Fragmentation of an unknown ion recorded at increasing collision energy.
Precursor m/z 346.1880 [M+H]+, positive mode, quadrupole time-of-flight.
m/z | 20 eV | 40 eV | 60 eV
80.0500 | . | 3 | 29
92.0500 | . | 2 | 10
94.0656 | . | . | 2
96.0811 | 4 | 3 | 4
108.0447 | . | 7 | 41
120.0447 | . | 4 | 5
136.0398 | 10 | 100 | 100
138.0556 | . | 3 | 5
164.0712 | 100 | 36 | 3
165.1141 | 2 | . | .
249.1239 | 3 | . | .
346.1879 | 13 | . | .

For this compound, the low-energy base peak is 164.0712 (C9H10NO2+) and the high-energy base peak is 136.0398 (C7H6NO2+).
{"formula": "C17H23N5O3", "smiles": "CCOc1nc(C)ccc1C(=O)N1CCCC(O)(Cn2ccnn2)C1"}
